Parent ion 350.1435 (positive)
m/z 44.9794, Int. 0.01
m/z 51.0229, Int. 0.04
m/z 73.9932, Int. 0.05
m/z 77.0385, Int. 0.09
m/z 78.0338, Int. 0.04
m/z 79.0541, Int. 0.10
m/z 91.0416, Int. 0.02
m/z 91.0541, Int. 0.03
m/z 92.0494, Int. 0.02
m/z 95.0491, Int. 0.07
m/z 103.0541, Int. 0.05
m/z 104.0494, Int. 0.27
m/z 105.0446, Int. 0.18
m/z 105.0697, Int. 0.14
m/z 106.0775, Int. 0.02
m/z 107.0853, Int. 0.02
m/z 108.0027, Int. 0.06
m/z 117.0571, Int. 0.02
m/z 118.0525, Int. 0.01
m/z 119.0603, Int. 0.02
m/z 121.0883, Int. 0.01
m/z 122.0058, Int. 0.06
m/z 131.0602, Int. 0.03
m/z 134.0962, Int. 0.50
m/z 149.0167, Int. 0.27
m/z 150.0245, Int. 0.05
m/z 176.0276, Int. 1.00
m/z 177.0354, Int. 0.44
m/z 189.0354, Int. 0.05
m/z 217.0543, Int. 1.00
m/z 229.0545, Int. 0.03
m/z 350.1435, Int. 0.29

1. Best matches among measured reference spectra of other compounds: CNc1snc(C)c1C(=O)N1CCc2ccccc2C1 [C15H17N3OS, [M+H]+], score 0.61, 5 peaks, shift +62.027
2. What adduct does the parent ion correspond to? [M+H]+
3. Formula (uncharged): C19H19N5S
4. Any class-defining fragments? 77.0385 = phenyl
5. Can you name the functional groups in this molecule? aniline nitrogen, nitrile, thioether, benzene ring
6. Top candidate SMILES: Cc1ccc(NCc2nnc(SCC#N)n2-c2ccccc2)c(C)c1
7. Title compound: ({5-[(2,4-dimethylanilino)methyl]-4-phenyl-4H-1,2,4-triazol-3-yl}sulfanyl)acetonitrile
8. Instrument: Orbitrap ID-X, MSn scans merged into one pseudo-MS2
9. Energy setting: stepped or merged NCE 15/20/30/40/60
